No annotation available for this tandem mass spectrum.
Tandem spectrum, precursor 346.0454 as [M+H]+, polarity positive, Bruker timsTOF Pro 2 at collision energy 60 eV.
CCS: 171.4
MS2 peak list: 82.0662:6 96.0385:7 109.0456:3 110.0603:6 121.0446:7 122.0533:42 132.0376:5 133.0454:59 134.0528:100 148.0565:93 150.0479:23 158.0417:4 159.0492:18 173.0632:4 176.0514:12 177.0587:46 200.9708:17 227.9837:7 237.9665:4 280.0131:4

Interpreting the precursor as [M+H]+ gives M = 346.0454 - 1.0073, i.e. 345.0381 Da.
Allowing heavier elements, C14H17BrFNO3 fits at +1.6 ppm (RDBE 6).
Fragment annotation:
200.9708 C8H7BrF+, loss of C6H11NO3
177.0587 C10H8FNO+, loss of C4H10BrO2
159.0492 C10H6FN+, loss of C4H12BrO3
148.0565 C9H7FN+, loss of C5H11BrO3
134.0528 C9H7F+, loss of C5H11BrNO3
133.0454 C9H6F+, loss of C5H12BrNO3
122.0533 C8H7F+, loss of C6H11BrNO3
Which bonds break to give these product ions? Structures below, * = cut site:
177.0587 *C(=O)N1CCc2cc(*)c(F)cc2C1
148.0565 *c1cc2c(cc1F)CN(*)CC2
Structure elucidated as CC(C)(O)C(O)C(=O)N1CCc2cc(Br)c(F)cc2C1; its formula is C14H17BrFNO3.
